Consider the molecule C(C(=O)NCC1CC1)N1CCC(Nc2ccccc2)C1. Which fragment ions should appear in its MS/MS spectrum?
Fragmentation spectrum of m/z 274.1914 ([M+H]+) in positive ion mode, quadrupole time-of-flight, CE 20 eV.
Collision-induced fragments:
Peak m/z: 274.192; 181.135; 175.124; 141.103; 132.081; 118.065; 84.081; 82.065
RA: 90; 55; 100; 3; 11; 3; 4; 21
ann: C16H24N3O+; C10H17N2O+; C11H15N2+; C7H13N2O+; C9H10N+; C8H8N+; C5H10N+; C5H8N+
CCS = 170.1
